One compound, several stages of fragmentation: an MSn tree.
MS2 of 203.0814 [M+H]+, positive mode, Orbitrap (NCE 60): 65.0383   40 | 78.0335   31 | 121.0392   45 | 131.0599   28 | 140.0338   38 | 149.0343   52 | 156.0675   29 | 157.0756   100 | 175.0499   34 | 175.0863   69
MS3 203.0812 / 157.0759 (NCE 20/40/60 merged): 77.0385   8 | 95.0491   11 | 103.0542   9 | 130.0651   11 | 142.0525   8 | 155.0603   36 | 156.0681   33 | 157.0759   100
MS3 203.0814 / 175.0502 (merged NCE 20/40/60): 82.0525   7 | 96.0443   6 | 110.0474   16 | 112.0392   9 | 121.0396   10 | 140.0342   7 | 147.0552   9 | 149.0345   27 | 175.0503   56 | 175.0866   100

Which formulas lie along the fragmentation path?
C11H11N2O2+, minus CH2O2 gives C10H9N2+
C11H11N2O2+, minus C2H4 gives C9H7N2O2+
Question: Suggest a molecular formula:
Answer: C11H10N2O2
Question: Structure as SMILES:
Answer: O=C(O)c1ccc2nc(C3CC3)cn2c1
